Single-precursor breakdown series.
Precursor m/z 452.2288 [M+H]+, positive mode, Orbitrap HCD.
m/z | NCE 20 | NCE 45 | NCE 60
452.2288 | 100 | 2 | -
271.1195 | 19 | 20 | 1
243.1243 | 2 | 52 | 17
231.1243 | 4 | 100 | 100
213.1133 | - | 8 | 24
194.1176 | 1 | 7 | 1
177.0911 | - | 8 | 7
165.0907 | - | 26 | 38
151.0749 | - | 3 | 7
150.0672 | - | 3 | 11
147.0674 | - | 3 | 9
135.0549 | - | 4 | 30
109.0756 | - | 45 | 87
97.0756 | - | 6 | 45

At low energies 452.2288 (C24H30N5O4+) dominates the spectrum; 231.1243 (C12H15N4O+) does so at high energies.
Fragment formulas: 271.1195 C14H15N4O2+, 243.1243 C13H15N4O+, 231.1243 C12H15N4O+, 213.1133 C12H13N4+, 165.0907 C10H13O2+, 135.0549 C7H7N2O+, 109.0756 C6H9N2+, 97.0756 C5H9N2+. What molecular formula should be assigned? C24H29N5O4. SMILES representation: C(=O)(Cn1c(-n2nc(C)cc2C)nc2c(c1=O)CCC2)NCCc1ccc(OC)c(OC)c1.
